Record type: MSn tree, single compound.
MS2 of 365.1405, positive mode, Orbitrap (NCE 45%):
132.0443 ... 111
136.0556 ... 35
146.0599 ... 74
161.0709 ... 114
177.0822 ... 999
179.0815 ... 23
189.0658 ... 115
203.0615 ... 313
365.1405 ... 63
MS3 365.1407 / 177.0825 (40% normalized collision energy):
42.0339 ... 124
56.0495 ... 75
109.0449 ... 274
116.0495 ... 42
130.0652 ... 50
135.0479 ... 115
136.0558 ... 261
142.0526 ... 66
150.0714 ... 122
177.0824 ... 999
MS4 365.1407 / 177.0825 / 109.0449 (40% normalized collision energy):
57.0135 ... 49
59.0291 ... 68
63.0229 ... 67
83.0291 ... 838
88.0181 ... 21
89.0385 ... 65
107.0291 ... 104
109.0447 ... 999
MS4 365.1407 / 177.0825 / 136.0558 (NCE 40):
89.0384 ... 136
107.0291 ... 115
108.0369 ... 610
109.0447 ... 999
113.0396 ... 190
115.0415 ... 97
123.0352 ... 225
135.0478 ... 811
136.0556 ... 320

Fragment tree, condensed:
C20H18FN4O2+, minus C10H8N2O2 gives C10H10FN2+, minus C2H3N gives C8H7FN+
What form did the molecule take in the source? [M+H]+. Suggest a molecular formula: C20H17FN4O2. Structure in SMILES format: c1cc2c(cc1NC(=O)c1cc(-c3ccc(F)cc3)nn1C)C(=O)NCC2.
